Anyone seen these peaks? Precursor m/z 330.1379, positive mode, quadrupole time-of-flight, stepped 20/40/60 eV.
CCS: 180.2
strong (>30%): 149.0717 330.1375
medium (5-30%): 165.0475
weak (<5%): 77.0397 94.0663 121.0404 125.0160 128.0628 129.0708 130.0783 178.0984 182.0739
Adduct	[M+H]+
Formula	C18H20ClN3O
Groups	amide; benzene ring; pyrrolidine; pyrazole; aryl chloride
Smiles	O=C(c1[nH]nc2c1CCCC2)N1CCCC1c1ccc(Cl)cc1
Name	3-[2-(4-chlorophenyl)pyrrolidine-1-carbonyl]-4,5,6,7-tetrahydro-2H-indazole
